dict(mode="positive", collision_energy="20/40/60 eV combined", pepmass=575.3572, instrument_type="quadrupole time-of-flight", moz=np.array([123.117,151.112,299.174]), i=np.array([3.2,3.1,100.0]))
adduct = [2M+Na]+
formula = C16H24N2O2
smiles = CC(C)=CC1C(C(=O)N(C)Cc2cc(C)on2)C1(C)C
name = N,2,2-trimethyl-N-[(5-methyl-1,2-oxazol-3-yl)methyl]-3-(2-methylprop-1-en-1-yl)cyclopropane-1-carboxamide
